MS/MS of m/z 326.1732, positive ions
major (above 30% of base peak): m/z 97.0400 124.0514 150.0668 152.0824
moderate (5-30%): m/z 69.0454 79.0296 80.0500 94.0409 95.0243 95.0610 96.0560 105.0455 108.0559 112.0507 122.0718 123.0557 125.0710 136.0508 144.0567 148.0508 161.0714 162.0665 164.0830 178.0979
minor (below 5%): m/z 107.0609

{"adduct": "[M+H]+", "candidate_formulas": "C16H19N7O (+2.5 ppm), C12H27N3O5S (-3.7 ppm), C10H21F2N7O3 (-4.5 ppm), C10H24ClN7O3 (+9.3 ppm); 33 CHNOPSFCl formulas within 10 ppm", "formula": "C16H19N7O", "smiles": "CCn1ccnc(N2CCC(Nc3cnc(C#N)cn3)CC2)c1=O", "name": "5-{[1-(4-ethyl-3-oxo-3,4-dihydropyrazin-2-yl)piperidin-4-yl]amino}pyrazine-2-carbonitrile", "instrument": "Bruker timsTOF Pro 2", "collision_energy": "60 eV", "ccs": "185.1"}
